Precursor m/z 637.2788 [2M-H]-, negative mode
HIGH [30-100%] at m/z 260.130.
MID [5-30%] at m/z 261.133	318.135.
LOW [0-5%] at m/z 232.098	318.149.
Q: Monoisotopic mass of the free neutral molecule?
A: 319.1420
Q: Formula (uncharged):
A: C17H21NO5
Q: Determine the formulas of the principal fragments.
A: 318.135 C17H20NO5-; 260.130 C15H18NO3-
Q: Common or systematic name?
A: 2-[2-ethoxy-4-(4-methylidenepiperidine-1-carbonyl)phenoxy]acetic acid
Q: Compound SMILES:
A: C=C1CCN(C(=O)c2ccc(OCC(=O)O)c(OCC)c2)CC1
Q: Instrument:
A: Bruker timsTOF Pro 2
Q: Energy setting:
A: 40 eV
Q: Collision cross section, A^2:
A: 245.8
